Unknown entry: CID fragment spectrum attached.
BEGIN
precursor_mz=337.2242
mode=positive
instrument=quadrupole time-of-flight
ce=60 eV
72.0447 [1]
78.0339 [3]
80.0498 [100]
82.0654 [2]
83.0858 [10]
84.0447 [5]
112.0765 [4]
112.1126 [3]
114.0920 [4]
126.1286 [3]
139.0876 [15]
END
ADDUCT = [M+H]+
FORMULA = C17H28N4O3
SMILES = COC1CC(c2nnc(C)o2)N(CC(=O)N(C)C2CCCCC2)C1
